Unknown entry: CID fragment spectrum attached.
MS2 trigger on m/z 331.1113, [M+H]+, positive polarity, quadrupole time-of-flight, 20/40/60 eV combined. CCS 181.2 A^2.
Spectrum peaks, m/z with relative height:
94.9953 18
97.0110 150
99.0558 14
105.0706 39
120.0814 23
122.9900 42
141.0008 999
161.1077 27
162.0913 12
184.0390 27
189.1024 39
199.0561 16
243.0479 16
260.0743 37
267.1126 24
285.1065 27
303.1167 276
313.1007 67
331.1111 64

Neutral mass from [M+H]+: 331.1113 - 1.0073 = 330.1040 Da.
Searched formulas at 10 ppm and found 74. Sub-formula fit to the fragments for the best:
C8H20FN6O3PS +0.3 ppm, 98%
C17H18N2O3S +0.6 ppm, 99%
C12H19ClN6OS +3.2 ppm, 98%
C11H19N6O2PS +3.8 ppm, 96%
Only C17H18N2O3S explains m/z 285.1065, assigning it to C16H17N2OS+; C12H19ClN6OS does not.
Fragments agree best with C17H18N2O3S, which has 10 rings plus double bonds and a +0.6 ppm error.
How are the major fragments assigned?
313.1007 C17H17N2O2S+, loss of water (H2O)
303.1167 C16H19N2O2S+, loss of carbon monoxide (CO)
260.0743 C14H14NO2S+, loss of C3H5NO
189.1024 C11H13N2O+, loss of C6H6O2S
141.0008 C6H5O2S+, loss of C11H14N2O
122.9900 C6H3OS+, loss of C11H16N2O2
105.0706 C8H9+, loss of C9H10N2O3S
97.0110 C5H5S+, loss of C12H14N2O3
These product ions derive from Cc1cccc(C2C(=O)NCCN2Cc2csc(C(=O)O)c2)c1, molecular formula C17H18N2O3S.
